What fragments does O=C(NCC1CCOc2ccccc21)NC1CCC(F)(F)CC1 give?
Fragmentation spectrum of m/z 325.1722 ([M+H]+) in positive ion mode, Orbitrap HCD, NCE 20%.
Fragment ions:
ProductMz & Intensity & Ion \\
136.0932 & 0.11 & C6H12F2N+ \\
147.0804 & 1.00 & C10H11O+ \\
164.1071 & 0.46 & C10H14NO+ \\
325.1728 & 0.04 & C17H23F2N2O2+ \\
